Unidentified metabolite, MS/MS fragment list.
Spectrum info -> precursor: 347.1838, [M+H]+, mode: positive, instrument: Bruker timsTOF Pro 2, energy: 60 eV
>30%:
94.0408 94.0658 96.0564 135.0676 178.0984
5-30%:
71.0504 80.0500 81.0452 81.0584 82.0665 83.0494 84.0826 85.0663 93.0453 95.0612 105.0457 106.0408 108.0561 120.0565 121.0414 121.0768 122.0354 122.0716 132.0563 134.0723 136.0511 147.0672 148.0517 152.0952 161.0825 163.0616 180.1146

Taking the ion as [M+H]+, the neutral mass is 347.1838 - 1.0073 = 346.1765 Da.
Formula: C16H22N6O3, +3.4 ppm, RDBE 9 (one of 50 candidates at 10 ppm).
Major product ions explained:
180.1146 C9H14N3O+, loss of C7H9N3O2
178.0984 C9H12N3O+, loss of C7H11N3O2
148.0517 C7H6N3O+, loss of C9H17N3O2
135.0676 C6H7N4+, loss of C10H16N2O3
120.0565 C6H6N3+, loss of C10H17N3O3
96.0564 C4H6N3+, loss of C12H17N3O3
94.0408 C4H4N3+, loss of C12H19N3O3
85.0663 C5H9O+, loss of C11H14N6O2
81.0452 C4H5N2+, loss of C12H18N4O3
Answer: C16H22N6O3, CC1(Cn2cc(C(=O)Nc3cnn(CC4CCCO4)c3)nn2)COC1
